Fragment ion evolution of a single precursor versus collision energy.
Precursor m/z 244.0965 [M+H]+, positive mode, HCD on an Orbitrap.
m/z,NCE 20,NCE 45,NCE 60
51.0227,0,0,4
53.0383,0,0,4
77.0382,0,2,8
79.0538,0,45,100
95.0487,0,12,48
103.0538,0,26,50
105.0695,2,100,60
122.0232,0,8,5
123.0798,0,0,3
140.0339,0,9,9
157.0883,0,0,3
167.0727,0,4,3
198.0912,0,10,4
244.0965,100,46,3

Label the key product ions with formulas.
105.0695 C8H9+, 103.0538 C8H7+
Elemental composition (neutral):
C14H13NO3
Structural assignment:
Cc1ccc(-n2cc(C(=O)O)ccc2=O)cc1C
